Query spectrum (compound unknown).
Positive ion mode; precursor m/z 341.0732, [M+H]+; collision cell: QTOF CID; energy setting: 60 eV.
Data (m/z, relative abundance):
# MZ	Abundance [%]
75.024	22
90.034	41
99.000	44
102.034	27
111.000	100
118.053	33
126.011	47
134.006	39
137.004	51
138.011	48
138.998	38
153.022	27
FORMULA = C15H17ClN2O3S
SMILES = CCCCC(Sc1nnc(-c2ccccc2Cl)o1)C(=O)OC
